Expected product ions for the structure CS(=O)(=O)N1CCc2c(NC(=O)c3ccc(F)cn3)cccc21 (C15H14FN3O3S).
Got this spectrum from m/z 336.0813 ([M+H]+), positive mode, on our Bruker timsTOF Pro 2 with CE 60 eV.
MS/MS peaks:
(256.089, 7),
(238.078, 3),
(228.093, 3),
(212.075, 6),
(211.066, 8),
(185.065, 3),
(161.071, 6),
(133.077, 10),
(132.069, 9),
(117.058, 6),
(116.050, 12),
(106.066, 6),
(96.025, 100),
(90.047, 5),
(89.039, 6),
(76.019, 14),
(75.011, 3)
